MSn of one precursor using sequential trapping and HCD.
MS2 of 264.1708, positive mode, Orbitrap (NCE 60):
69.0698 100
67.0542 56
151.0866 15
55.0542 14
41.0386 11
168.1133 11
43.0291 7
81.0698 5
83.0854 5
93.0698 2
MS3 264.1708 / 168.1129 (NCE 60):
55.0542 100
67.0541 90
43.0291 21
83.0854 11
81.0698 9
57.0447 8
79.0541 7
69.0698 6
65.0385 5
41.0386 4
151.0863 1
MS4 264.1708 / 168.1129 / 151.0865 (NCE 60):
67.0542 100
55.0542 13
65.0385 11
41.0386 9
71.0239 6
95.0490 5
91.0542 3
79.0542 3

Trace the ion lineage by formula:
C14H22N3O2+, minus C6H8O gives C8H14N3O+, minus H3N gives C8H11N2O+
Which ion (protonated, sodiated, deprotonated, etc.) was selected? [M+H]+
So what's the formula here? C14H21N3O2
Candidate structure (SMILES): O=C(Nc1nnc(CC2CCCC2)o1)C1CCCC1
